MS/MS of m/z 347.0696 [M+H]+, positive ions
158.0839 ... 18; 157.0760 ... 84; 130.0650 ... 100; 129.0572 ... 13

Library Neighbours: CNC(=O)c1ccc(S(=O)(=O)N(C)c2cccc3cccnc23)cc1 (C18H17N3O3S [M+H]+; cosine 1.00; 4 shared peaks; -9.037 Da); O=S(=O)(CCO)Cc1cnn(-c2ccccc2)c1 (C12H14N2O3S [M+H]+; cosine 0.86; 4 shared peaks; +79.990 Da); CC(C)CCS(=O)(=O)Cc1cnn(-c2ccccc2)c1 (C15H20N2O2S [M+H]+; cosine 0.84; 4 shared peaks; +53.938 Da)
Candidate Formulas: C16H14N2O5S (-0.1 ppm), C15H20FO2PS2 (-0.9 ppm), C11H14F4N2O4S (+3.7 ppm), C17H16ClN2O2P (-4.2 ppm); 64 CHNOPSFCl formulas within 5 ppm
Formula: C16H14N2O5S
Fragments: 158.0839 C10H10N2+; 157.0760 C10H9N2+; 130.0650 C9H8N+
Smiles: Cc1oc(C(=O)O)cc1S(=O)(=O)N(C)c1cccc2cccnc12
Instrument: Orbitrap ID-X
Collision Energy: NCE 60%
